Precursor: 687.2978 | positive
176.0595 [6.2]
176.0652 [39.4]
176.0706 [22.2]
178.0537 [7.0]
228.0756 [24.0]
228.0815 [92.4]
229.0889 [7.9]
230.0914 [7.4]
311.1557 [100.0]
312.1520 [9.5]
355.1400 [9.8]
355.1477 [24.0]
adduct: [2M+Na]+
formula: C18H21FN2O3
smiles: O=C(O)C1CCC(C(=O)N2CCc3ccc(F)cc3C2)N1C1CC1
instrument: Bruker timsTOF Pro 2
collision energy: 60 eV
ccs: 252.4
